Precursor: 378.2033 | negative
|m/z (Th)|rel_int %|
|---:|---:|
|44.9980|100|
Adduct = [M+HCOO]-
Neutral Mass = 333.2052
Candidate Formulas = C16H29F2N3S (+0.2 ppm), C18H27N3O3 (-0.4 ppm), C13H28ClN7O (+2.1 ppm); 9 CHNOPSFCl formulas within 5 ppm
Formula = C18H27N3O3
Smiles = c1c(OCC2CCCN(C(=O)NC3CCOCC3)C2)ccnc1C
Instrument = Orbitrap ID-X
Collision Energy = NCE 20
